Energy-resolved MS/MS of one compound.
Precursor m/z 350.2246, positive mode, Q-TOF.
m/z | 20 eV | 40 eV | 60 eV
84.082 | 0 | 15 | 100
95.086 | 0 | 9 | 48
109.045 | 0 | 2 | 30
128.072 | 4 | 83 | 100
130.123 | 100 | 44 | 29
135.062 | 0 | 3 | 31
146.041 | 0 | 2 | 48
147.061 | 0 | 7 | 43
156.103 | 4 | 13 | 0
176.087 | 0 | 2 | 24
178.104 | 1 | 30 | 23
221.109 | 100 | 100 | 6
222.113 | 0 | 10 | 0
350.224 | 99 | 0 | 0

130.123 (C7H16NO+) rules the low-energy spectrum, and 128.072 (C6H10NO2+) rules the high-energy one.
Adduct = [M+H]+
Fragments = 221.109 C12H14FN2O+; 178.104 C11H13FN+; 176.087 C11H11FN+; 156.103 C8H14NO2+; 147.061 C10H8F+; 146.041 C9H5FN+; 135.062 C9H8F+; 130.123 C7H16NO+
Formula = C19H28FN3O2
Smiles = C(=O)(NC1CCN(C)C1c1ccc(F)cc1)N1CCCCC1CCO
